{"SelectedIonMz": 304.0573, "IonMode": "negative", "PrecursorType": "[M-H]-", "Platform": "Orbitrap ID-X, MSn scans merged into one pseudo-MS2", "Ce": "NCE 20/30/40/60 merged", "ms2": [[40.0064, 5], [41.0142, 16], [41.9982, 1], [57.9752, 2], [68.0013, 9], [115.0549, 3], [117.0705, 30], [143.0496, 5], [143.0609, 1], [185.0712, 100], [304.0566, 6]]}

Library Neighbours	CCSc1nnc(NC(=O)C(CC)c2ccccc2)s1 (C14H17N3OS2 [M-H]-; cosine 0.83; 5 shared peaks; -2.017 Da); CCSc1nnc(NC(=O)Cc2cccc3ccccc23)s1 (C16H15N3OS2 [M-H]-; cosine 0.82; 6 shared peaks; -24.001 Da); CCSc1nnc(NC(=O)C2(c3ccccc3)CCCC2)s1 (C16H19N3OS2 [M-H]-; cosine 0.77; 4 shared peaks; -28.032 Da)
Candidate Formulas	C13H17ClFNO2S (-2.2 ppm), C14H15N3OS2 (-3.5 ppm), C14H12FN3O2S (+3.8 ppm); 27 CHNOPSFCl formulas within 5 ppm
Formula	C14H15N3OS2
Rdbe	9
Smiles	c1cccc(C2CC2C(=O)Nc2nnc(SCC)s2)c1
Name	N-[5-(ethylsulfanyl)-1,3,4-thiadiazol-2-yl]-2-phenylcyclopropanecarboxamide
